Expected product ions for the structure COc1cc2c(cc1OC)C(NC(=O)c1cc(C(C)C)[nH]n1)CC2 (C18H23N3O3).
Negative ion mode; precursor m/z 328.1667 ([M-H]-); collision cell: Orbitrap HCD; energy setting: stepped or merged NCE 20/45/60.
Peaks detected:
40.0187:33 41.9980:30 65.0139:36 81.0451:45 109.0764:336 152.0821:35 161.0472:94 162.0550:54 176.0707:88 190.0863:30 298.1187:24 328.1664:999
